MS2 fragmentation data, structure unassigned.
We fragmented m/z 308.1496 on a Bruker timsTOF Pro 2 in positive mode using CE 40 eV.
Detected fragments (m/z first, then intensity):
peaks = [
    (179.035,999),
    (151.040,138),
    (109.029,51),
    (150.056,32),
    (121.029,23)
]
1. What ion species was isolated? [M+H]+
2. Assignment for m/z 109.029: C6H5O2+
3. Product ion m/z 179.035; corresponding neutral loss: C7H15NO
4. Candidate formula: C16H21NO5
5. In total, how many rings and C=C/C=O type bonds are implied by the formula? 7
6. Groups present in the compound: carboxylic acid, amide, benzene ring
7. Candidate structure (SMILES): CC1(C)OCCC1CNC(=O)c1cccc(OCC(=O)O)c1
